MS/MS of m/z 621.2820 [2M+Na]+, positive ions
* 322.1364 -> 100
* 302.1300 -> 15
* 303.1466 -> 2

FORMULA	C14H22FN3OS
INSTRUMENT	Bruker timsTOF Pro 2
COLLISION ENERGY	40 eV
CCS	241.6
